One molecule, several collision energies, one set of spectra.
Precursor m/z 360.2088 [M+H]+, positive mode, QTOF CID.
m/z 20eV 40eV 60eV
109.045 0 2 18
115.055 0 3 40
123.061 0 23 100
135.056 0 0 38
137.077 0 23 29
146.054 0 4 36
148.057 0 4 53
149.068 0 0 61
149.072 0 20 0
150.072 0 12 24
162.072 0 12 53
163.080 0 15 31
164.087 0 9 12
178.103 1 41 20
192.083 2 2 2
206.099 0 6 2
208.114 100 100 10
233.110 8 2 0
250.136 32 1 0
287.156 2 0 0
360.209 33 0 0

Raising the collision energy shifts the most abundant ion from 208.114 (C12H15FNO+) to 123.061 (C8H8F+).
Q: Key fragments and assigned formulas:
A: 250.136 C13H17FN3O+, 208.114 C12H15FNO+, 178.103 C11H13FN+, 164.087 C10H11FN+, 163.080 C10H10FN+, 162.072 C10H9FN+, 148.057 C9H7FN+, 146.054 C10H7F+
Q: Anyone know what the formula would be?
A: C20H26FN3O2
Q: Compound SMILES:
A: c1(F)ccc(C2CN(Cc3noc(C4CCCCC4)n3)CCO2)cc1C
